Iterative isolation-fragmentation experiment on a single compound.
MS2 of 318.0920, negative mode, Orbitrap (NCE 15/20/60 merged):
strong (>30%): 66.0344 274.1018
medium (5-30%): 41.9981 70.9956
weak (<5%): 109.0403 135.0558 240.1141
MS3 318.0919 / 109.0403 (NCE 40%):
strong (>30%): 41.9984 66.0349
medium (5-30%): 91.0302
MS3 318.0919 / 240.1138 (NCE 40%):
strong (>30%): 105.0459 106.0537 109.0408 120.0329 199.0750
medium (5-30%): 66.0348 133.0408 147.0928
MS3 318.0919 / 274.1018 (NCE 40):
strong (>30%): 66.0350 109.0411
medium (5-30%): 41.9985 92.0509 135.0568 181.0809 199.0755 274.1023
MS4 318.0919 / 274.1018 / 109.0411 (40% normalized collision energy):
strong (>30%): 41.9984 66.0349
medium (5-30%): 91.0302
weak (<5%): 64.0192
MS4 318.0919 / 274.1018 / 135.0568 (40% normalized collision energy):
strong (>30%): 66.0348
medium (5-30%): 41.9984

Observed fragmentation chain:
C15H16N3O3S-, minus C10H11NO2S gives C5H5N2O-
C15H16N3O3S-, minus CO2 gives C14H16N3OS-, minus C9H11NS gives C5H5N2O-
C15H16N3O3S-, minus CO2 gives C14H16N3OS-, minus C7H9NS gives C7H7N2O-
Adduct	[M-H]-
Formula	C15H17N3O3S
Smiles	Cc1nc(C2CCN(C(=O)c3ccc[nH]3)CC2)sc1C(=O)O
